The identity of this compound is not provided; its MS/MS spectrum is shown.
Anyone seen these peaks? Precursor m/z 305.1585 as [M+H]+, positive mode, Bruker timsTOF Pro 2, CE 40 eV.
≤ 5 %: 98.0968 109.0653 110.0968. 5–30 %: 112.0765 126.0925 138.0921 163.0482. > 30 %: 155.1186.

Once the [M+H]+ adduct is accounted for, M = 305.1585 - 1.0073 = 304.1512 Da.
Formula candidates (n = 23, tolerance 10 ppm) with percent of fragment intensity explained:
C13H19F3N4O +0.4 ppm, 100%
C11H16N10O +1.2 ppm, 100%
C9H21N8O2P -4.2 ppm, 95%
C10H20N6O5 +5.6 ppm, 100%
C15H20N4O3 -7.6 ppm, 95%
C13H19F3N4O and C11H16N10O tie on the fragments. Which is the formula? C13H19F3N4O (+0.4 ppm, RDBE 5).
Assign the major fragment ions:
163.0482 C6H6F3N2+, loss of C7H14N2O
155.1186 C8H15N2O+, loss of C5H5F3N2
138.0921 C8H12NO+, loss of C5H8F3N3
126.0925 C7H12NO+, loss of C6H8F3N3
112.0765 C6H10NO+, loss of C7H10F3N3
110.0968 C7H12N+, loss of C6H8F3N3O
109.0653 C7H9O+, loss of C6H11F3N4
98.0968 C6H12N+, loss of C7H8F3N3O
Structural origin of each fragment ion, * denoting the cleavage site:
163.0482 *Cc1nccn1CC(F)(F)F
155.1186 *CN1CC(C(N)=O)CCC1C
138.0921 *CN1CC(C(*)=O)CCC1C
112.0765 *C(C)CCC(*)C(N)=O
The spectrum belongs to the C13H19F3N4O compound CC1CCC(C(N)=O)CN1Cc1nccn1CC(F)(F)F.
